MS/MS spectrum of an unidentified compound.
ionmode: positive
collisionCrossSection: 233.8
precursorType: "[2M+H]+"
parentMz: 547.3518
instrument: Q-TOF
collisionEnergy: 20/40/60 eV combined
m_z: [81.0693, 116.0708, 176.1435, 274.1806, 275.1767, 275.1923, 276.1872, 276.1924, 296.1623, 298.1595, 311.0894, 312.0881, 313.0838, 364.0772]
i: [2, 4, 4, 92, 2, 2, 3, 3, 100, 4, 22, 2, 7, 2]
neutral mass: 273.1729
formula: C17H23NO2
groups: amide, benzene ring
smiles: O=C(NC1CCC(Cc2ccccc2)C1)C1CCCO1
